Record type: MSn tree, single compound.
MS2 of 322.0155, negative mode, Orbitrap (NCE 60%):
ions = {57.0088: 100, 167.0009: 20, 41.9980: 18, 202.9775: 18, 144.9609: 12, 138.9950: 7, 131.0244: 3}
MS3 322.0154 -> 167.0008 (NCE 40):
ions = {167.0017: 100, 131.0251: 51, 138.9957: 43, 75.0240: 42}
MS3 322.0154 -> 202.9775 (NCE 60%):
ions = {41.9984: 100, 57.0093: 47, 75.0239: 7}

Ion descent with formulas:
C14H10Cl2N3O2- -(C7H6ClNO)-> C7H4ClN2O-
C14H10Cl2N3O2- -(C7H5NO)-> C7H5Cl2N2O-
Adduct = [M-H]-
Formula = C14H11Cl2N3O2
Smiles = c1c(Cl)ccc(C(=O)NNC(=O)Nc2ccccc2)c1Cl
